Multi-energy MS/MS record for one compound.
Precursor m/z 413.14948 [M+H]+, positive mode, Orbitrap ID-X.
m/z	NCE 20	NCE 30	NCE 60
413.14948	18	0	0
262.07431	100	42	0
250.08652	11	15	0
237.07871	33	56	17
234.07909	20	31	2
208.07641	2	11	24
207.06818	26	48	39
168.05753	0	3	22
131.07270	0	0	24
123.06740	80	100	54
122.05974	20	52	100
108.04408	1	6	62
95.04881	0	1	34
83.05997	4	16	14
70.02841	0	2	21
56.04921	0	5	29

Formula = C20H21ClN6O2
Smiles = COc1ccc(-n2nnc(C(=O)N3CCN(c4cc(Cl)ccc4C)CC3)n2)cc1
